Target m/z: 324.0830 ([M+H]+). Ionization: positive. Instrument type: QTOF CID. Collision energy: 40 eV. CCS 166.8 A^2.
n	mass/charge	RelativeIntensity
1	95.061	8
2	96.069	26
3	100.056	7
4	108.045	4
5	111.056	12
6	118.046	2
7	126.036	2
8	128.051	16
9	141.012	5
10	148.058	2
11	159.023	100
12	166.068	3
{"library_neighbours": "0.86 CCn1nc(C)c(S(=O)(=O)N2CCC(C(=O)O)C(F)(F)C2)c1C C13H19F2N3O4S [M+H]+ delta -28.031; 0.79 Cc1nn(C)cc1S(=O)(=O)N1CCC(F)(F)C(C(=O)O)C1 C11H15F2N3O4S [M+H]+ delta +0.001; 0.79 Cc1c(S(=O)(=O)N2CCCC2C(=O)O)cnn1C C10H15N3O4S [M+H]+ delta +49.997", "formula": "C11H15F2N3O4S", "smiles": "Cc1n[nH]c(C)c1S(=O)(=O)N1CCC(C(=O)O)C(F)(F)C1"}
